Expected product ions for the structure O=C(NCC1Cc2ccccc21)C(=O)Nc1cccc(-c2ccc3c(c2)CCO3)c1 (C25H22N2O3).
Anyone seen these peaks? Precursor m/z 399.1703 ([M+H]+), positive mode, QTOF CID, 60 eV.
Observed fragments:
Mz = [115.055, 91.055, 117.070, 152.062, 195.081, 167.085, 165.070, 177.070, 212.107, 176.062, 183.080, 151.055, 194.074, 197.084, 142.066]
h = [1.00, 0.85, 0.72, 0.26, 0.21, 0.19, 0.18, 0.12, 0.07, 0.07, 0.05, 0.05, 0.04, 0.04, 0.04]
label = ["C9H7+", "C7H7+", "C9H9+", "C12H8+", "C14H11O+", "C13H11+", "C13H9+", "C14H9+", "C14H14NO+", "C14H8+", "C13H11O+", "C12H7+", "C14H10O+", "C13H11NO+", "C10H8N+"]
